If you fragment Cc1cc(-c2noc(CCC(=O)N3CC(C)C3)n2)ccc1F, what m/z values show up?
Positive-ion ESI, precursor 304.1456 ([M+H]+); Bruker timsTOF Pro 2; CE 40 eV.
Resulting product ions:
72.046 ... 6% <C3H6NO+>
82.030 ... 7%
84.045 ... 100% <C4H6NO+>
98.061 ... 5% <C5H8NO+>
100.040 ... 66%
109.046 ... 3% <C7H6F+>
112.040 ... 61%
126.092 ... 21% <C7H12NO+>
151.067 ... 10% <C8H8FN2+>
154.087 ... 20%
162.073 ... 13%
205.078 ... 6% <C11H10FN2O+>
